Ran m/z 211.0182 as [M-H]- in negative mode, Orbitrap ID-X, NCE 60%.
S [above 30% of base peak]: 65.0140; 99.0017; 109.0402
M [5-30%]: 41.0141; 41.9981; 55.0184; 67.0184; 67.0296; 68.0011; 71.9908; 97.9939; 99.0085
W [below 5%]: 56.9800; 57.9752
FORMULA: C8H8N2O3S
SMILES: O=C(O)C1CC(=O)N(c2nccs2)C1
